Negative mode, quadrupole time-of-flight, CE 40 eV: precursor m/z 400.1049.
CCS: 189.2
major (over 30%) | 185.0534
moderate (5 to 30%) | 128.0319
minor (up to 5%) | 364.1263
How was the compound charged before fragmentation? [M+Cl]-
Formula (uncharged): C18H18F3N3O2
Assigned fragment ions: 364.1263 C18H17F3N3O2-, 185.0534 C8H7F2N2O-, 128.0319 C6H4F2N-
Top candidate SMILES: CN(CC(=O)NCC(=O)Nc1ccc(F)c(F)c1)Cc1ccccc1F
Q: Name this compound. N-{[(3,4-difluorophenyl)carbamoyl]methyl}-2-{[(2-fluorophenyl)methyl](methyl)amino}acetamide
